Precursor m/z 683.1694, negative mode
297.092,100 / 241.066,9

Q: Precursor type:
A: [2M-H]-
Q: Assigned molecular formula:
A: C14H18N2O6S
Q: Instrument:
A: Bruker timsTOF Pro 2
Q: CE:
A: 40 eV
Q: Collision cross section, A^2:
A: 241.1
